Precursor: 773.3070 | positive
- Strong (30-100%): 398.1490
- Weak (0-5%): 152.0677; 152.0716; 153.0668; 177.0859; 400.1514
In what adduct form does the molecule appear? [2M+Na]+. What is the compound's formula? C19H22FN3O4. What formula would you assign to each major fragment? 398.1490 C19H22FN3NaO4+. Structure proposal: C1CCC(C(=O)O)CN1C(=O)C(Cc1c[nH]c2cc(F)ccc12)NC(C)=O. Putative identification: 1-[2-acetamido-3-(6-fluoro-1H-indol-3-yl)propanoyl]piperidine-3-carboxylic acid. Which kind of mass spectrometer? Bruker timsTOF Pro 2. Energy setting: 60 eV. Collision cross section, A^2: 273.1.
